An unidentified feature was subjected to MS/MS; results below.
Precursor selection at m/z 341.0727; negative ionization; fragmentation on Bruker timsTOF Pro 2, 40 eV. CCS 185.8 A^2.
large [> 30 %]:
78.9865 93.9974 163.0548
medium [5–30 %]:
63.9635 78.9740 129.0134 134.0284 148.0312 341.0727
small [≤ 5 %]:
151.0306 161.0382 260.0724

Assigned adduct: [M-H]-. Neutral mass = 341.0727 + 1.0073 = 342.0800 Da.
100 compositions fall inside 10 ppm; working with C15H19ClN2O3S (-1.5 ppm; RDBE 7).
Fragment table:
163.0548 C5H11N2O2S-, loss of C10H7ClO
134.0284 C4H8NO2S-, loss of C11H10ClNO
93.9974 CH4NO2S-, loss of C14H14ClNO
78.9865 CH3O2S-, loss of C14H15ClN2O
78.9740 HNO2S-, loss of C15H17ClNO
Assign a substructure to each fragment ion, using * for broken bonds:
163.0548 *N1CCC(NS(C)(=O)=O)C1
93.9974 *NS(C)(=O)=O
78.9865 *S(C)(=O)=O
78.9740 *NS(*)(=O)=O
Verdict: CS(=O)(=O)NC1CCN(C(=O)C2CC2c2ccc(Cl)cc2)C1 (formula C15H19ClN2O3S).
